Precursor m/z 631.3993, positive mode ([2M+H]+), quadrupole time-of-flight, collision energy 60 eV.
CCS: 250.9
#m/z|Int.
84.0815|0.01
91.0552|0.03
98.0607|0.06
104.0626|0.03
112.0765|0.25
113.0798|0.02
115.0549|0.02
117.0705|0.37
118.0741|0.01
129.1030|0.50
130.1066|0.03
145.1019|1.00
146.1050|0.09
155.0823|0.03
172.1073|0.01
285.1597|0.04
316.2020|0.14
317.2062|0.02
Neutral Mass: 315.1947
Formula: C18H25N3O2
Fragments: 145.1019 C11H13+; 129.1030 C6H13N2O+; 117.0705 C9H9+
Groups: lactam, urea, benzene ring
Smiles: N1(C)CC(NC(=O)NCc2ccc(C3CCC3)cc2)CCC1=O
